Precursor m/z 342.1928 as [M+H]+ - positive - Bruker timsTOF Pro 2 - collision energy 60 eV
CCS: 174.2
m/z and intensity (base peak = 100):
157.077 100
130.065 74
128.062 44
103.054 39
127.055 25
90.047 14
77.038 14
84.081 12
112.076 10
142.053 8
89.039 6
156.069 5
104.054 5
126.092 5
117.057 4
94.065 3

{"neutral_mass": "341.1852", "precursor_ion": "C18H24N5O2+", "fragments": "157.077 C10H9N2+, 156.069 C10H8N2+, 142.053 C9H6N2+, 112.076 C6H10NO+, 90.047 C7H6+, 89.039 C7H5+, 84.081 C5H10N+, 77.038 C6H5+", "diagnostic_ions": "84.081 = tetrahydropyridinium (piperidine type), 77.038 = phenyl", "formula": "C18H23N5O2", "rdbe": "10", "groups": "amide; urea; benzene ring; piperidine; pyrazole", "name": "N4-methyl-N1-{[4-(1H-pyrazol-1-yl)phenyl]methyl}piperidine-1,4-dicarboxamide", "smiles": "CNC(=O)C1CCN(C(=O)NCc2ccc(-n3cccn3)cc2)CC1"}
